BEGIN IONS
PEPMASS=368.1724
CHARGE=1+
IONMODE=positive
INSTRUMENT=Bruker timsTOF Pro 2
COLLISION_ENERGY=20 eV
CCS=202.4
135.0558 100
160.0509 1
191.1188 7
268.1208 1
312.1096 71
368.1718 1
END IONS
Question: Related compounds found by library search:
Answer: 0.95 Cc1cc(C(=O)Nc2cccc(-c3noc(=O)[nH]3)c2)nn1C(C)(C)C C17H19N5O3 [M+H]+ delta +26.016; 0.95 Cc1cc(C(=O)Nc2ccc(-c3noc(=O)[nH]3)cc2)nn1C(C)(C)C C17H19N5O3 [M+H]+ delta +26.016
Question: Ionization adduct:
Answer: [M+H]+
Question: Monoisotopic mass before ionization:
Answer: 367.1644
Question: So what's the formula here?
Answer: C19H21N5O3
Question: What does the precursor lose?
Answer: C4H8 (butene) to 312.1096
Question: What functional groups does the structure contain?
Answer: amide, benzene ring, pyrazole
Question: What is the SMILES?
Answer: c1cc(NC(=O)c2cc(C3CC3)n(C(C)(C)C)n2)ccc1-c1noc(=O)[nH]1
Question: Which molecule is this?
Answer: 1-tert-butyl-5-cyclopropyl-N-[4-(5-oxo-4,5-dihydro-1,2,4-oxadiazol-3-yl)phenyl]-1H-pyrazole-3-carboxamide
